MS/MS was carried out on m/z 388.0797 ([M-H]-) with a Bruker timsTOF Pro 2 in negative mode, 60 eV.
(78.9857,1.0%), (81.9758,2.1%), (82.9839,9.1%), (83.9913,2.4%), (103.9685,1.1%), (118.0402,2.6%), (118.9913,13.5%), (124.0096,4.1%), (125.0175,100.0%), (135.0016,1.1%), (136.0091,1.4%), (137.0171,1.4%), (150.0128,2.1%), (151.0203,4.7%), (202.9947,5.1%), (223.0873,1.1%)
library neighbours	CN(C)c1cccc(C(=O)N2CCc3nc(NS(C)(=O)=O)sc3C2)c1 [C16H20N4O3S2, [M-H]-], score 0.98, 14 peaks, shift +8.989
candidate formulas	C18H19N3O3S2 (+0.5 ppm), C14H15F3N5O3P (+1.3 ppm), C13H14F3N7O2S (-3.1 ppm), C11H20ClN3O10 (+8.4 ppm); 157 CHNOPSFCl formulas within 10 ppm
formula	C18H19N3O3S2
precursor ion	C18H18N3O3S2-
name	N-[5-(7,8-dihydronaphthalene-2-carbonyl)-4H,5H,6H,7H-[1,3]thiazolo[5,4-c]pyridin-2-yl]methanesulfonamide
smiles	CS(=O)(=O)Nc1nc2c(s1)CN(C(=O)c1ccc3c(c1)CCC=C3)CC2
